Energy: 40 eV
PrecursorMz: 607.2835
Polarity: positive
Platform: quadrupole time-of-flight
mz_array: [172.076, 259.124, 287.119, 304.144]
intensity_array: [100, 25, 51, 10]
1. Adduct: [2M+H]+
2. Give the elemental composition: C16H18FN3O2
3. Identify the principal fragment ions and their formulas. 287.119 C16H16FN2O2+, 259.124 C15H16FN2O+, 172.076 C11H10NO+
4. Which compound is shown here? (2S,4R)-1-(4,6-dimethyl-1H-indole-2-carbonyl)-4-fluoropyrrolidine-2-carboxamide
5. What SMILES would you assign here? Cc1cc(C)c2cc(C(=O)N3CC(F)CC3C(N)=O)[nH]c2c1
